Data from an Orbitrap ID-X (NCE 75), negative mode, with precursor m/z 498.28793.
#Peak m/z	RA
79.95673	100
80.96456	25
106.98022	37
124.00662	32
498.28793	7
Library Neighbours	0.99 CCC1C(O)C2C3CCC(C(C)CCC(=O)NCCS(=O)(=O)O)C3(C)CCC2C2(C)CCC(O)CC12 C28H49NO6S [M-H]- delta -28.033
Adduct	[M-H]-
Formula	C26H45NO6S
Precursor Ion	C26H44NO6S-
Fragments	124.00662 C2H6NO3S-; 106.98022 C2H3O3S-; 80.96456 HO3S-; 79.95673 O3S-
Class	Lipids and lipid-like molecules > Steroids and steroid derivatives > Bile acids, alcohols and derivatives
Smiles	CC(CCC(=O)NCCS(=O)(=O)O)C1CCC2C3CCC4CC(O)CCC4(C)C3CC(O)C12C
Name	Taurodeoxycholic acid
